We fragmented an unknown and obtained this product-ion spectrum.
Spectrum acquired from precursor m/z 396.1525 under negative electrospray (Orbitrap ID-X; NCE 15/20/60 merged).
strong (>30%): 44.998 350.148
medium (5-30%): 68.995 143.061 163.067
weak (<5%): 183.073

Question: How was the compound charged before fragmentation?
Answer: [M+HCOO]-
Question: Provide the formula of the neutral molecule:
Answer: C18H20F3N3O
Question: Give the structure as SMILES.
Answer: O=C(Cn1nc(C(F)(F)F)c2c1CCCC2)NCCc1ccccc1
